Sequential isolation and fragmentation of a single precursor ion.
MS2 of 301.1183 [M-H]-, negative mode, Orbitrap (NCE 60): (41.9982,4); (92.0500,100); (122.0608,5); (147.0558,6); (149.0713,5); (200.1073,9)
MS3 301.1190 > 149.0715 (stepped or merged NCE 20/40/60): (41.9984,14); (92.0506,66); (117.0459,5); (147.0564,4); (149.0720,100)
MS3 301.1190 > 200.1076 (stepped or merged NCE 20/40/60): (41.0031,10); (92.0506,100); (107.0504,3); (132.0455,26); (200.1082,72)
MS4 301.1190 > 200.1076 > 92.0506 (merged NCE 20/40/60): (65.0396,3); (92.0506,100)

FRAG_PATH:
C16H17N2O4- -(C8H8O3)-> C8H9N2O-
C16H17N2O4- -(C3H3NO3)-> C13H14NO- -(C7H8O)-> C6H6N-
Formula	C16H18N2O4
Smiles	O=C(O)CNC(=O)c1ccc(NC(=O)CC2C=CCC2)cc1
